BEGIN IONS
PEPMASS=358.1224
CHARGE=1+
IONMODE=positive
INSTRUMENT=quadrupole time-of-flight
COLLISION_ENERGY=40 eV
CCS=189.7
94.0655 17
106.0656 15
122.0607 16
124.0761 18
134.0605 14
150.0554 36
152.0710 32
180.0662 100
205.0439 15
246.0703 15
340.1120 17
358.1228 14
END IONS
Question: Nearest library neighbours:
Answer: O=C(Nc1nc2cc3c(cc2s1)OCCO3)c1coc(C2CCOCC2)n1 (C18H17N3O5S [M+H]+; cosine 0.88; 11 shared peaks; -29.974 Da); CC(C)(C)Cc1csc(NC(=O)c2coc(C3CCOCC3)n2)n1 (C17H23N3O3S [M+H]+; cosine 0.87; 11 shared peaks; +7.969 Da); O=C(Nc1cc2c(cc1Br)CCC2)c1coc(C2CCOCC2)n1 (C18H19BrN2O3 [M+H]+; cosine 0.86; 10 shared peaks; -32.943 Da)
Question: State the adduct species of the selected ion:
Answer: [M+H]+
Question: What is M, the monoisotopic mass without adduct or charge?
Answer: 357.1147
Question: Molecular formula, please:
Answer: C18H19N3O3S
Question: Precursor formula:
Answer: C18H20N3O3S+
Question: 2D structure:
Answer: Cc1cc(C)c2nc(NC(=O)c3coc(C4CCOCC4)n3)sc2c1
